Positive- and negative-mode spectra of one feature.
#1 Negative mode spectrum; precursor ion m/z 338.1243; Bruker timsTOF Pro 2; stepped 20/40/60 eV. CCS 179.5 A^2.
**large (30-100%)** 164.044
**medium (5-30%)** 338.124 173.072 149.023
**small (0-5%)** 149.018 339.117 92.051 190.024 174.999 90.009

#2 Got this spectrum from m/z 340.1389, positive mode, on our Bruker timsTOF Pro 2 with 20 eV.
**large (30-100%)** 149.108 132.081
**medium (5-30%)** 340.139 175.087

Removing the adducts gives 339.1316 from 338.1243 as [M-H]-; 339.1316 from 340.1389 as [M+H]+.
Question: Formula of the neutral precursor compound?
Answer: C15H16F3N5O
Question: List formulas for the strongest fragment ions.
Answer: from the [M+H]+ precursor, 175.087 C10H11N2O+
Question: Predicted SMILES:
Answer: Cn1cc(NC(=O)NC2CCCc3cccnc32)c(C(F)(F)F)n1
